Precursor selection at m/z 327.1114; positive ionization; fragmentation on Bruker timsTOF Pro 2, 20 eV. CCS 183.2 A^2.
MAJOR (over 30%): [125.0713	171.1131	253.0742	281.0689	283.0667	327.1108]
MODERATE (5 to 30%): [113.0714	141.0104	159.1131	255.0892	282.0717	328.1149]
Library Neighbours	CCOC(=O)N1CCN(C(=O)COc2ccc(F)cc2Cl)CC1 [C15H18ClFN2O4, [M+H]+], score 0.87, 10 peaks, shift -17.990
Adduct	[M+H]+
Formula	C15H19ClN2O4
Fragments	281.0689 C13H14ClN2O3+, 253.0742 C12H14ClN2O2+, 125.0713 C6H9N2O+
Smiles	CCOC(=O)N1CCN(C(=O)COc2ccc(Cl)cc2)CC1
Name	ethyl 4-[2-(4-chlorophenoxy)acetyl]piperazine-1-carboxylate
